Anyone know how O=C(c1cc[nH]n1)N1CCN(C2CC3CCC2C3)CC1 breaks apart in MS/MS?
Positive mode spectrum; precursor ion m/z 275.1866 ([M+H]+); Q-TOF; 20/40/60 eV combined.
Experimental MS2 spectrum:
x = [67.0546,87.0921,93.0701,94.0403,95.0243,95.0858,138.0668,164.0822,166.0979,181.1088,232.1444,275.1872]
height = [8,3,4,5,21,29,21,9,2,19,3,100]
